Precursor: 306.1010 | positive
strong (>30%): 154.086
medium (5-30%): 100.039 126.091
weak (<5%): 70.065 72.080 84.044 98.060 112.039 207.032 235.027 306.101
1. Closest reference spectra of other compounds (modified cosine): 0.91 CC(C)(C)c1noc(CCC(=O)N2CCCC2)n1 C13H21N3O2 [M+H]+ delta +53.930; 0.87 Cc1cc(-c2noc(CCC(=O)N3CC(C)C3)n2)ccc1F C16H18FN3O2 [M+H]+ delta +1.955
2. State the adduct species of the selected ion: [M+H]+
3. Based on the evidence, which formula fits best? C15H16ClN3O2
4. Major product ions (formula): 207.032 C10H8ClN2O+; 126.091 C7H12NO+
5. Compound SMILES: c1cc(Cl)ccc1-c1noc(CCC(=O)N2CCCC2)n1
6. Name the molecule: 3-(4-chlorophenyl)-5-[3-oxo-3-(1-pyrrolidinyl)propyl]-1,2,4-oxadiazole
7. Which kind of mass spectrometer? Orbitrap ID-X
8. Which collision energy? NCE 30%
